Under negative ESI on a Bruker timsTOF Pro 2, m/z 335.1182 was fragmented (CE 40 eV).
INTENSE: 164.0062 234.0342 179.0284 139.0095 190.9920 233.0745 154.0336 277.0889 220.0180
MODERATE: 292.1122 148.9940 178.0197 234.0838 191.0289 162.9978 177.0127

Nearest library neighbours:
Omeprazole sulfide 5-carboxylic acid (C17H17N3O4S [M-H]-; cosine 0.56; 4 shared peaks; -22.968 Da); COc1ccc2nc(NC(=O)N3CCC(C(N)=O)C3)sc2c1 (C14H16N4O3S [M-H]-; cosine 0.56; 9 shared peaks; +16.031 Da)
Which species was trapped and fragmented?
[M-H]-
Neutral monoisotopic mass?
336.1256
Possible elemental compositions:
C15H20N4O3S (-0.4 ppm), C9H19F3N4O6 (-0.6 ppm), C13H22FN2O5P (+1.3 ppm), C15H25FO3S2 (+7.6 ppm), C9H20ClF3N6O2 (-10.0 ppm); 64 CHNOPSFCl formulas within 10 ppm
What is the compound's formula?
C15H20N4O3S
Translate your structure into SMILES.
C(CCCC)(NC(N)=O)C(=O)Nc1nc2c(OC)cccc2s1
